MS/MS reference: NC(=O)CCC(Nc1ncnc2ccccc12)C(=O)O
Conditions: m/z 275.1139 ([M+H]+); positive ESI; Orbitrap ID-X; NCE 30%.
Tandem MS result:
strong (>30%): 275.1143 [C13H15N4O3+] 258.0875 [C13H12N3O3+] 230.0928 [C12H12N3O2+] 229.1087 [C12H13N4O+] 212.0822 [C12H10N3O+] 184.0872 [C11H10N3+] 146.0714 [C8H8N3+]
medium (5-30%): 215.0819 [C12H11N2O2+]
